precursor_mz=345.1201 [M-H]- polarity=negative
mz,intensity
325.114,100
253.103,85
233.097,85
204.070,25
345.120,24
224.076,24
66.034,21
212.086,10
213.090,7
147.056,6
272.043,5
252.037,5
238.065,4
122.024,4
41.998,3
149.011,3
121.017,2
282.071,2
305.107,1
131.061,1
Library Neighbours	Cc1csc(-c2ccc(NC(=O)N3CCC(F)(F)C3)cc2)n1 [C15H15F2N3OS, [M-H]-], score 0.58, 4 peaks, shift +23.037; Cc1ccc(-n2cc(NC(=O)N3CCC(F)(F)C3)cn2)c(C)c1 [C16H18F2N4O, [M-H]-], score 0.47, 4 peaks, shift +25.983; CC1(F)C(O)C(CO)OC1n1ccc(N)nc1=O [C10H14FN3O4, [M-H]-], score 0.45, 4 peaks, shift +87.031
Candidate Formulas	C14H20F2N4O2S (-0.4 ppm), C12H23FO10 (-0.4 ppm), C19H23ClN2S (+1.0 ppm), C16H18N4O5 (-1.0 ppm); 36 CHNOPSFCl formulas within 5 ppm
Formula	C14H20F2N4O2S
Neutral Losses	FH (hydrogen fluoride) to 325.114
Groups	urea, benzene ring, pyrrolidine
Name	3,3-difluoro-N-[4-(trimethyl-S-aminosulfonimidoyl)phenyl]pyrrolidine-1-carboxamide
Smiles	CN=S(=O)(c1ccc(NC(=O)N2CCC(F)(F)C2)cc1)N(C)C
Instrument	Orbitrap ID-X
Collision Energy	NCE 30%
